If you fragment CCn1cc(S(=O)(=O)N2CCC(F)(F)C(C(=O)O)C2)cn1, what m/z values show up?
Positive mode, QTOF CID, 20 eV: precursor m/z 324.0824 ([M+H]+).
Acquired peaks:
ProductMz = 71.030 97.076 99.024 128.051 148.057 159.023 208.010 258.072 286.066 324.084
Rel. Int. = 3 18 82 39 8 100 6 27 66 54
Collision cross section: 164.1
